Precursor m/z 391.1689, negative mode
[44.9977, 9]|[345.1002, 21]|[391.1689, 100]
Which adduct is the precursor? [M-H]-
Give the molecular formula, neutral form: C20H28N2O4S
Molecule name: N-{5-[(dimethylamino)sulfonyl]-2-methylphenyl}-4,7,7-trimethyl-3-oxobicyclo[2.2.1]heptane-1-carboxamide
Connectivity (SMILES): Cc1ccc(S(=O)(=O)N(C)C)cc1NC(=O)C12CCC(C)(C(=O)C1)C2(C)C
Which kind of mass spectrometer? Orbitrap ID-X
CE: NCE 20%
